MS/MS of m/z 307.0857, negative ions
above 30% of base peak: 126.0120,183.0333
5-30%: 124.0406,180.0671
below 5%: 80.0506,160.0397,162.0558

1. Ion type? [M-H]-
2. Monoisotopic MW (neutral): 308.0928
3. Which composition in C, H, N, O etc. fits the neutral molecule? C15H17ClN2O3
4. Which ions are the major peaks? 183.0333 C8H8ClN2O-, 180.0671 C9H10NO3-, 126.0120 C6H5ClN-, 124.0406 C6H6NO2-
5. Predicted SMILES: O=C(CNC(=O)C1CC2CCC1O2)Nc1ccc(Cl)cc1
6. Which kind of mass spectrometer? Bruker timsTOF Pro 2
7. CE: 40 eV
8. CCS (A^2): 177.8
